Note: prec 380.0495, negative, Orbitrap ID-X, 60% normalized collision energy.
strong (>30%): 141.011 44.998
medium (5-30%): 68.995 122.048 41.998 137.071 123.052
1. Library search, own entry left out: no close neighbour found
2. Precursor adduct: [M+Cl]-
3. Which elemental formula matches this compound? C15H20ClNO4S
4. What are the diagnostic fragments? 41.998 = cyanate
5. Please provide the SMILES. Cc1ccc(Cl)c(OC(C)C(=O)NC2CCS(=O)(=O)CC2)c1
